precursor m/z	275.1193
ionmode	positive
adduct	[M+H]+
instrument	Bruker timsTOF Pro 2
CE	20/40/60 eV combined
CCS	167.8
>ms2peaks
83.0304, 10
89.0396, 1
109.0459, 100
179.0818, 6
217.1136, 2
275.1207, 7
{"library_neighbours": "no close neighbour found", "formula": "C15H15FN2O2", "diagnostic_ions": "109.0459 = fluorobenzyl", "groups": "amide; alcohol; aniline nitrogen; benzene ring; aryl fluoride", "smiles": "O=C(CO)Nc1cccc(NCc2ccc(F)cc2)c1", "name": "N-(3-{[(4-fluorophenyl)methyl]amino}phenyl)-2-hydroxyacetamide"}
